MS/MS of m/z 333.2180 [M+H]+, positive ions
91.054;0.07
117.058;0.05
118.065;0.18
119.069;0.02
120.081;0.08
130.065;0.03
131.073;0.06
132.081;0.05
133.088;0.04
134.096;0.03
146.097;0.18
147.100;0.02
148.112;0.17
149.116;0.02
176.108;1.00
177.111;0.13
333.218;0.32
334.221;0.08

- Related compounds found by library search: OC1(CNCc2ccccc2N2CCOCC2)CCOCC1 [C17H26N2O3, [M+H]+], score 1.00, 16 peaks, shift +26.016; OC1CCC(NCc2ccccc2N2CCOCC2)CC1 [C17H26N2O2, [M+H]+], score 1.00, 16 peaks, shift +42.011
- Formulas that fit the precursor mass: C12H28N8OS (+0.1 ppm), C16H29FN2O4 (-1.2 ppm), C19H28N2O3 (+2.2 ppm), C18H33ClO3 (-3.3 ppm); 19 CHNOPSFCl formulas within 10 ppm
- Elemental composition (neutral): C19H28N2O3
- Precursor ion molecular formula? C19H29N2O3+
- Do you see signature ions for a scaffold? 91.054 = benzyl/tropylium
- Structure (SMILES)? CC1OCCCC1C(=O)N(C)Cc1ccccc1N1CCOCC1
- MS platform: Bruker timsTOF Pro 2
- Energy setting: stepped 20/40/60 eV
- CCS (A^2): 173.4
